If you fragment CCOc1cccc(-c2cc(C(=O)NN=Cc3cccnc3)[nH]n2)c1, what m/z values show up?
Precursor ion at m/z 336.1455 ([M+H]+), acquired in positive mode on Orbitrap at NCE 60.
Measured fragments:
(233.0924,1000)
(105.0446,407)
(131.0490,347)
(205.0609,295)
(122.0712,289)
(159.0804,227)
(103.0540,142)
(132.0443,121)
(159.0554,65)
(204.0531,55)
(160.0757,50)
